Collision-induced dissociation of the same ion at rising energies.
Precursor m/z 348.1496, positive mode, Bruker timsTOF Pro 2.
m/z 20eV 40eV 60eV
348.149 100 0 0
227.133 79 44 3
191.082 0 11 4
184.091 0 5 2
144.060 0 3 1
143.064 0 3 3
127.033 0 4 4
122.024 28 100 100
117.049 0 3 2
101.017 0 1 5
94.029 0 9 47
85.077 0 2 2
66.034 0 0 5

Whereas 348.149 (C16H22N5O2S+) is the most intense fragment under gentle conditions, 122.024 (C6H4NO2+) prevails under harsh ones.
Question: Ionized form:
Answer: [M+H]+
Question: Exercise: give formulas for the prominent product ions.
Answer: 227.133 C10H19N4S+; 191.082 C10H11N2O2+; 122.024 C6H4NO2+; 94.029 C5H4NO+
Question: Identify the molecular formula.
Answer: C16H21N5O2S
Question: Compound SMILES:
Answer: CC(C)Cc1nsc(N2CCN(C(=O)c3ccc(=O)[nH]c3)CC2)n1
Question: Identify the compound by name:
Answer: 5-{4-[3-(2-methylpropyl)-1,2,4-thiadiazol-5-yl]piperazine-1-carbonyl}-1,2-dihydropyridin-2-one
